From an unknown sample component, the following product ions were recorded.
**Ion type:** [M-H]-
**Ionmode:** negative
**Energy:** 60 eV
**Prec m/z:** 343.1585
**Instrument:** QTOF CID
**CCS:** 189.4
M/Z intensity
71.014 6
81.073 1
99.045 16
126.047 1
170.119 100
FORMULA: C15H22F2N4O3
SMILES: CC(NC(=O)Nc1cnn(C)c1C(F)F)C1CC(C(=O)O)C1(C)C
